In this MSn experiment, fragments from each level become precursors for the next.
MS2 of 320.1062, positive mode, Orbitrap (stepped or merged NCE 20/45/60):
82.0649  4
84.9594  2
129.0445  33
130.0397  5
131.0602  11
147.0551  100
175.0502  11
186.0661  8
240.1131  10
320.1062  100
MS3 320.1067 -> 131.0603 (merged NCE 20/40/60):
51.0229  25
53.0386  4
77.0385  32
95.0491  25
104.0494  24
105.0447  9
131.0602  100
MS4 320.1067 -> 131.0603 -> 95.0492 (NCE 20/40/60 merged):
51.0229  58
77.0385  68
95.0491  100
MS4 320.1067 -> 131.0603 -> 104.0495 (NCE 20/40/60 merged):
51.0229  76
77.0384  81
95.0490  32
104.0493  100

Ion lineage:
C15H18N3O3S+ -(C7H11NO3S)-> C8H7N2+ -(CHN)-> C7H6N+
Which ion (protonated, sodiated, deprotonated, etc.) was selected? [M+H]+. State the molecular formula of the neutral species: C15H17N3O3S. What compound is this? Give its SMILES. CS(=O)(=O)C1CCN(C(=O)c2cnc3ccccc3n2)CC1.
